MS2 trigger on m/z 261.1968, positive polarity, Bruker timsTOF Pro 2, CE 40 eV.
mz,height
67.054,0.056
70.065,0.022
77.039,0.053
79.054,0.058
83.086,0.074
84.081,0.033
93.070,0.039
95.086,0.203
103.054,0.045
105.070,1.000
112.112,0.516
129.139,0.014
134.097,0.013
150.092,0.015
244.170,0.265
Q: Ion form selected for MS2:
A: [M+H]+
Q: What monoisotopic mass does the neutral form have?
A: 260.1889
Q: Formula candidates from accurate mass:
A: C13H25FN2O2 (-1.9 ppm), C16H24N2O (+2.5 ppm), C14H29O2P (-3.8 ppm), C15H29ClO (-4.5 ppm), C9H21FN8 (+8.5 ppm)
Q: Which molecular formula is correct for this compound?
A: C16H24N2O
Q: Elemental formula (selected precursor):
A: C16H25N2O+
Q: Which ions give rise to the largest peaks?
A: 244.170 C16H22NO+, 112.112 C7H14N+, 105.070 C8H9+
Q: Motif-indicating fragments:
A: 84.081 = tetrahydropyridinium (piperidine type); 77.039 = phenyl
Q: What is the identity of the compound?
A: 2-(3-methylphenyl)-N-[(3-methylpiperidin-2-yl)methyl]acetamide
Q: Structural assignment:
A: Cc1cccc(CC(=O)NCC2NCCCC2C)c1
